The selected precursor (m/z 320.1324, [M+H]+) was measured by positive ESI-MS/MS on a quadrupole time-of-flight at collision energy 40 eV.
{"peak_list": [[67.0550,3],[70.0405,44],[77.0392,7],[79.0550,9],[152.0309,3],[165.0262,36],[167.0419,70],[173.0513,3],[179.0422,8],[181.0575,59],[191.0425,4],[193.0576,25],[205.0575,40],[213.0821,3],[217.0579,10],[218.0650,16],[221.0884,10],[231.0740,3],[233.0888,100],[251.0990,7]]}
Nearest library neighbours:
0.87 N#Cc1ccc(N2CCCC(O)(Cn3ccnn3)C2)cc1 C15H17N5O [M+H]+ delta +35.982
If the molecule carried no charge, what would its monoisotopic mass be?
319.1245
Composition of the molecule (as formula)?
C15H15F2N5O
Calculate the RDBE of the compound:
10
Functional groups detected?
alcohol, aniline nitrogen, nitrile, benzene ring, piperidine, aryl fluoride
SMILES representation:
N#Cc1cc(F)c(N2CCCC(O)(Cn3ccnn3)C2)c(F)c1
